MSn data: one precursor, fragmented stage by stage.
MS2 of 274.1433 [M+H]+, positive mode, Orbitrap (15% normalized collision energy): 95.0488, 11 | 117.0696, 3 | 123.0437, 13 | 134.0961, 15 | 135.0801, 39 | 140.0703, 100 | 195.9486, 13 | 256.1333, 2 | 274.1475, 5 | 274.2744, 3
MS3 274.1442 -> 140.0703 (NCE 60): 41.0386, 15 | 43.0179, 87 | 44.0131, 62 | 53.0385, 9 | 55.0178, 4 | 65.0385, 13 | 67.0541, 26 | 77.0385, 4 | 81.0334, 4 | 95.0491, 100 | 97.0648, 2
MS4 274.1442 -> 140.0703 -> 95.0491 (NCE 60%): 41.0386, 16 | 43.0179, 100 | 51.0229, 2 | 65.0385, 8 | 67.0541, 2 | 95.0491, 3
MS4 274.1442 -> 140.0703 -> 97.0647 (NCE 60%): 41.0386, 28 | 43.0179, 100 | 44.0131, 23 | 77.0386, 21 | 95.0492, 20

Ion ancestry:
C16H20NO3+ -(C9H10O)-> C7H10NO2+ -(CH3NO)-> C6H7O+
C16H20NO3+ -(C9H10O)-> C7H10NO2+ -(CHNO)-> C6H9O+
FORMULA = C16H19NO3
SMILES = C(O)C(NC(=O)Cc1ccc(C)o1)c1ccccc1C
